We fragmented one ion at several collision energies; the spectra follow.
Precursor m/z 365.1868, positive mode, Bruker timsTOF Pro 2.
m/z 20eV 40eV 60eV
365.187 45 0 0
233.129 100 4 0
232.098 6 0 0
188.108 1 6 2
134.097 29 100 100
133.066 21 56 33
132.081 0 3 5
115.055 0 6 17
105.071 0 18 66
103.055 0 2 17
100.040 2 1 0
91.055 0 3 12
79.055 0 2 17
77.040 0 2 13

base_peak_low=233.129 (C13H17N2O2+); base_peak_high=134.097 (C9H12N+)
Selected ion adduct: [M+H]+
For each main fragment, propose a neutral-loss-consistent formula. 233.129 C13H17N2O2+; 134.097 C9H12N+; 133.066 C9H9O+; 115.055 C9H7+; 105.071 C8H9+; 103.055 C8H7+; 91.055 C7H7+; 79.055 C6H7+
What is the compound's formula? C22H24N2O3
Q: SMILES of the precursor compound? Cc1cccc(N2CC(C(=O)NC3c4ccccc4CC3O)CC2=O)c1C
